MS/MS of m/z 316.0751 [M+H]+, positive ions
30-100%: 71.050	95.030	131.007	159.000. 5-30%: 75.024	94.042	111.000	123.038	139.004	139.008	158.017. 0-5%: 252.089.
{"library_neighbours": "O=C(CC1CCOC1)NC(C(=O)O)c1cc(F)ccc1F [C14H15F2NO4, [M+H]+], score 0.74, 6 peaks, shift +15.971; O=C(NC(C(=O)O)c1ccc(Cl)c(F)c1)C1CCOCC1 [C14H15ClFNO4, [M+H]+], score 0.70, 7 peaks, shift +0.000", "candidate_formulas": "C14H15ClFNO4 (+1.5 ppm), C13H18NO4PS (-5.1 ppm), C17H11F2NO3 (-9.1 ppm), C8H13F3N5O3P (-9.5 ppm); 64 CHNOPSFCl formulas within 10 ppm", "formula": "C14H15ClFNO4", "fragments": "131.007 C6H5ClF+; 95.030 C6H4F+; 71.050 C4H7O+", "smiles": "OC(=O)C(NC(=O)CC1CCCO1)c1ccc(Cl)c(F)c1", "instrument": "Bruker timsTOF Pro 2", "collision_energy": "60 eV", "ccs": "172.8"}
